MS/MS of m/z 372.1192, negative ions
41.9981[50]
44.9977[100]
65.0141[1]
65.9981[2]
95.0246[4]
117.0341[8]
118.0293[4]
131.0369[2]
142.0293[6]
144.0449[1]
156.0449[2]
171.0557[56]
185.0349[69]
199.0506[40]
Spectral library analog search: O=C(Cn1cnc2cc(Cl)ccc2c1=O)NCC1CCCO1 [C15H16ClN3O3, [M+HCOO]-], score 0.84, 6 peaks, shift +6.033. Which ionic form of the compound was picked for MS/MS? [M+HCOO]-. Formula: C17H17N3O4. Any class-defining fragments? 41.9981 = cyanate. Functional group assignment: amide, benzene ring, furan, pyrimidine. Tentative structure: O1CCC(NC(=O)Cn2cnc3c(oc4ccccc43)c2=O)CC1. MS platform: Orbitrap ID-X. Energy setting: 60% (normalized).
